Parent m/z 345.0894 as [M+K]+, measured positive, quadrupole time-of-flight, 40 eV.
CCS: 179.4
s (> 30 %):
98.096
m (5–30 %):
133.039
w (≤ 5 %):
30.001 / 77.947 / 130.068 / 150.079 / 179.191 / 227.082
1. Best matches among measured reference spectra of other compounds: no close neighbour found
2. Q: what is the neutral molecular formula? C13H18N6OS
3. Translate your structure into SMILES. CC1CN(C(=O)Cc2csc(-c3nnc[nH]3)n2)CC(C)N1
